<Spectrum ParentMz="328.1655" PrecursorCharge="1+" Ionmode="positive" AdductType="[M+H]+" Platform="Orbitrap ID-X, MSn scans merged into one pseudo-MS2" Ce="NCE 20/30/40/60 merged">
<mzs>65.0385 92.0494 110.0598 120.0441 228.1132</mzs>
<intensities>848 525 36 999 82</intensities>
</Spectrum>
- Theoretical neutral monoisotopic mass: 327.1583
- Candidate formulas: C18H21N3O3 (-0.2 ppm), C16H23F2N3S (+0.5 ppm), C10H23ClFN7O2 (-1.1 ppm), C12H22N7O2P (+2.9 ppm), C13H21F4N3O2 (+3.8 ppm); 17 CHNOPSFCl formulas within 5 ppm
- Candidate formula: C18H21N3O3
- Mass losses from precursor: C5H8O2 (a Boc group, as isobutene + CO2) to 228.1132
- SMILES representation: CC(C)(C)OC(=O)Nc1ccccc1NC(=O)c1ccc(N)cc1
